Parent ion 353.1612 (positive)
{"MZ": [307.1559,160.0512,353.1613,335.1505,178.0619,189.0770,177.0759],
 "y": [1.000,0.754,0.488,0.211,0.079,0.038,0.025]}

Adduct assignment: [M+H]+
Which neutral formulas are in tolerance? C19H20N4O3 (+1.1 ppm), C13H25ClN4O5 (+7.3 ppm), C16H24N4O3S (-8.5 ppm), C10H23F3N4O6 (-8.6 ppm); 60 CHNOPSFCl formulas within 10 ppm
Write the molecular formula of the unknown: C19H20N4O3
Annotate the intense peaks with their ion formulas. 335.1505 C19H19N4O2+; 307.1559 C18H19N4O+; 189.0770 C9H9N4O+; 160.0512 C8H6N3O+
Which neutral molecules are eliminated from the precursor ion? H2O (water) to 335.1505; CH2O2 (formic acid (or H2O + CO)) to 307.1559
Annotated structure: CCC(CNC(=O)c1ccc2c(c1)nnn2C)(C(=O)O)c1ccccc1
Instrument: Bruker timsTOF Pro 2
Collision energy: 20 eV
CCS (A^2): 183.7
